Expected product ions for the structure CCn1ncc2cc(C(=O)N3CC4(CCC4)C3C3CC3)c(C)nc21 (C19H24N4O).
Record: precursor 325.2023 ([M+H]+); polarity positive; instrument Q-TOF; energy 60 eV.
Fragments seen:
77.0392 (10, C6H5+), 78.0351 (10, C5H4N+), 79.0546 (4, C6H7+), 91.0548 (3, C7H7+), 92.0500 (3, C6H6N+), 93.0703 (3, C7H9+), 104.0501 (3, C7H6N+), 105.0453 (59), 132.0563 (100, C7H6N3+), 133.0769 (3), 134.0718 (3, C7H8N3+), 144.0580 (3, C8H6N3+), 145.0640 (4, C10H9O+), 160.0515 (18, C8H6N3O+), 160.0880 (52, C9H10N3+), 188.0830 (26, C10H10N3O+)
CCS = 184.1
